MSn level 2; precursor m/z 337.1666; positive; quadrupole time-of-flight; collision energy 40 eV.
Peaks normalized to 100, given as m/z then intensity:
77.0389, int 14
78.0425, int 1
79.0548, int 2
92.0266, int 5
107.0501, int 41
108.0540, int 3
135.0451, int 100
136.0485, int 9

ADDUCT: [M+H]+
FORMULA: C19H20N4O2
SMILES: COc1cccc(C(=O)N2CCCN(c3ccc(C#N)nc3)CC2)c1
